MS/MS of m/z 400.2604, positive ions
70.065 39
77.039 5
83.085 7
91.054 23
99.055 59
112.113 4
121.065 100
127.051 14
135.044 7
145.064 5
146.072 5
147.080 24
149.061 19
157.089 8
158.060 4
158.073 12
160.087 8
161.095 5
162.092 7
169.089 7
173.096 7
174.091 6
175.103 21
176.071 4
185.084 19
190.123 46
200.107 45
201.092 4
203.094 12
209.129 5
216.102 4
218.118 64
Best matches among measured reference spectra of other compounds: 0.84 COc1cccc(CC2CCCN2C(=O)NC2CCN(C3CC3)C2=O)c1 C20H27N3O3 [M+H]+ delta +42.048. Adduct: [M+H]+. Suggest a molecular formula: C23H33N3O3. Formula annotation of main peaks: 218.118 C13H16NO2+; 200.107 C13H14NO+; 190.123 C12H16NO+; 121.065 C8H9O+; 99.055 C4H7N2O+. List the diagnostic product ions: 91.054 = benzyl/tropylium; 70.065 = pyrrolinium (proline/pyrrolidine immonium). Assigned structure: COc1cccc(CC2CCCN2C(=O)NC2CCN(C3CCCCC3)C2=O)c1. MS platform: Bruker timsTOF Pro 2. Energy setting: 60 eV. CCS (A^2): 199.0.
